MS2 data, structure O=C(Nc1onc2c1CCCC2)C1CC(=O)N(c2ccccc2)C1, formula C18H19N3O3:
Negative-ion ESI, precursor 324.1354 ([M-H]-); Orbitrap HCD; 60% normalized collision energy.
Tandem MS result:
-----
41.9980	663
52.0187	26
66.0343	218
80.0499	40
82.0656	29
92.0499	132
94.0656	21
96.0084	31
97.0163	29
98.0241	134
109.0652	56
116.0500	29
137.0712	1000
146.0604	53
148.0760	25
174.0551	23
186.0551	42
219.0765	26
-----
